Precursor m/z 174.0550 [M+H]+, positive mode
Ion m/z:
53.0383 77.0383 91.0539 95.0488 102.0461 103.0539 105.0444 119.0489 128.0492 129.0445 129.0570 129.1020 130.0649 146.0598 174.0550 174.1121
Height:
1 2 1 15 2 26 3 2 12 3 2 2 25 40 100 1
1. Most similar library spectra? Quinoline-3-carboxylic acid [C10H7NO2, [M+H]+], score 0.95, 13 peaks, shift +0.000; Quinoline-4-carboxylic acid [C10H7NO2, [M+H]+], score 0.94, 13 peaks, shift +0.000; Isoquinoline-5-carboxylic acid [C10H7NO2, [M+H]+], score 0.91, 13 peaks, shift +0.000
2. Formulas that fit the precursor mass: C10H7NO2 (+0.3 ppm)
3. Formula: C10H7NO2
4. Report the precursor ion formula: C10H8NO2+
5. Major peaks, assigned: 146.0598 C9H8NO+; 130.0649 C9H8N+; 128.0492 C9H6N+
6. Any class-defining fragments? 77.0383 = phenyl
7. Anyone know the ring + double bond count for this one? 8
8. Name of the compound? Isoquinoline-4-carboxylic acid
9. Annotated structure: O=C(O)c1cncc2ccccc12
10. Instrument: Orbitrap ID-X
11. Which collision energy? merged NCE 15/20/45/60
